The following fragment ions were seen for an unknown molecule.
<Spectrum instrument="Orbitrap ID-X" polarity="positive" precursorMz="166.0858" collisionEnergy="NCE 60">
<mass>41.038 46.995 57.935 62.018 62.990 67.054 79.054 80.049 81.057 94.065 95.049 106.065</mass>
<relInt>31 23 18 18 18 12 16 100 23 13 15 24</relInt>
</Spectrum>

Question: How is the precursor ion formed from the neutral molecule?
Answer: [M+H]+
Question: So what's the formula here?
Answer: C9H11NO2
Question: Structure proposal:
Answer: OC(=O)c1ccn(C2CC2)c1C
